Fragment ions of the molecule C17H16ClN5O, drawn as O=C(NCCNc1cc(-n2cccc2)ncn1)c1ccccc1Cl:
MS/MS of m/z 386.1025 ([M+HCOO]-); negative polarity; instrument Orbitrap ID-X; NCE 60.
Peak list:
41.998:100 159.068:87 44.998:46 65.014:3
